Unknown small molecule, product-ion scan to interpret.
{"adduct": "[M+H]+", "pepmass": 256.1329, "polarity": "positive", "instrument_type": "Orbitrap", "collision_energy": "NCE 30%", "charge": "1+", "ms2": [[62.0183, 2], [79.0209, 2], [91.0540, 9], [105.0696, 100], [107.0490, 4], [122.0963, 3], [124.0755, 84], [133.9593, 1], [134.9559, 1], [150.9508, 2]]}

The [M+H]+ assignment implies a neutral mass of 256.1329 - 1.0073 = 255.1256 Da.
Formula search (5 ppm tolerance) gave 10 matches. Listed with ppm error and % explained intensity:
C6H15F2N7O2 +0.4 ppm, 96%
C16H17NO2 -1.2 ppm, 96%
C9H14FN7O +4.8 ppm, 96%
Tied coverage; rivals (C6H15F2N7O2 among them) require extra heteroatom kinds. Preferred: C16H17NO2, -1.2 ppm, RDBE 9.
Sub-formulas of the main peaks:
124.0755 C7H10NO+, loss of C9H8O
122.0963 C8H12N+, loss of C8H6O2
107.0490 C7H7O+, loss of C9H11NO
105.0696 C8H9+, loss of C8H9NO2
91.0540 C7H7+, loss of C9H11NO2; benzyl/tropylium
Fragment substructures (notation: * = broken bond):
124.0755 *Nc1cc(C)ccc1O
107.0490 *c1cc(C)ccc1O
105.0696 *CCc1ccccc1
91.0540 *Cc1ccccc1
In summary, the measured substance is C(=O)(CCc1ccccc1)Nc1cc(C)ccc1O, of composition C16H17NO2.
